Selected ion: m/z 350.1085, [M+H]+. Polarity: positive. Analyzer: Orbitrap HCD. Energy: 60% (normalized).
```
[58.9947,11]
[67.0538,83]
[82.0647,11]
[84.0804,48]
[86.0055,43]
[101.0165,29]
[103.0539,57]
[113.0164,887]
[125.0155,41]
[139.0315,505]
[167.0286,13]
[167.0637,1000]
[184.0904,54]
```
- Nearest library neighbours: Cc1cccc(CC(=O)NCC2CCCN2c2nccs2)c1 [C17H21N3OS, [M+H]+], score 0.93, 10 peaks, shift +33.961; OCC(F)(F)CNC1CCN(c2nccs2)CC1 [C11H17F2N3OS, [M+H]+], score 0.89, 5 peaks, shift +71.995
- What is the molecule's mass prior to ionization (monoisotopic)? 349.1016
- Possible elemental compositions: C17H20ClN3OS (-1.0 ppm), C14H18ClF2N3O3 (+2.1 ppm), C12H20ClF4N3S (+2.8 ppm), C14H15N5O6 (-2.9 ppm), C10H16F5N5OS (+4.7 ppm); 39 CHNOPSFCl formulas within 5 ppm
- Give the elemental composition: C17H20ClN3OS
- Fragment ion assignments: 184.0904 C8H14N3S+, 167.0637 C8H11N2S+, 139.0315 C8H8Cl+, 113.0164 C4H5N2S+, 103.0539 C8H7+, 86.0055 C3H4NS+, 84.0804 C5H10N+, 67.0538 C5H7+
- Double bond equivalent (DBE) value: 9
- Detected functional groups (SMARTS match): amide; benzene ring; pyrrolidine; thiazole; aryl chloride
- Suggested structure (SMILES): c1(N2CCCC2CNC(=O)CCc2cccc(Cl)c2)nccs1
